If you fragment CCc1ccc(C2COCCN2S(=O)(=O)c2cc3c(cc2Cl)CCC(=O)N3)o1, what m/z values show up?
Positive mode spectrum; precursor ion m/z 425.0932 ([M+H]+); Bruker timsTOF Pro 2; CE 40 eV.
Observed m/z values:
peak peak_mz I
1 84.045 48
2 95.050 11
3 109.065 13
4 117.058 3
5 121.065 5
6 122.061 7
7 123.081 3
8 137.084 9
9 150.092 5
10 152.027 12
11 152.071 6
12 180.021 100
13 180.103 6
14 181.109 4
15 198.032 4
16 199.995 4
17 227.989 37
18 243.983 3
19 287.026 3
Collision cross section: 196.4
